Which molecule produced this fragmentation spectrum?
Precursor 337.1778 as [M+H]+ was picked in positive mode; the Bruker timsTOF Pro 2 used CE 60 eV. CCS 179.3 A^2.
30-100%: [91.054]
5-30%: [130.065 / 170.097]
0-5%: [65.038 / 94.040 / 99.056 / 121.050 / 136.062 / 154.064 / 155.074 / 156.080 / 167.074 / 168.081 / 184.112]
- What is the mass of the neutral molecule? 336.1699
- Give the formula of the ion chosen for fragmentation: C18H21N6O+
- Top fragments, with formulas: 130.065 C9H8N+, 94.040 C4H4N3+, 91.054 C7H7+, 65.038 C5H5+
- Ion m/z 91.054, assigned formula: C7H7+
- Assign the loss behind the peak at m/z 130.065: C9H13N5O
- Key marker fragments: 91.054 = benzyl/tropylium
- State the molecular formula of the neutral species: C18H20N6O
- Degree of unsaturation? 12
- Substructure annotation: tertiary amine; aniline nitrogen; benzene ring; piperidine; pyrimidine
- Can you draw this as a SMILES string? Nc1ccnc(-c2noc(C3CCCN(Cc4ccccc4)C3)n2)n1
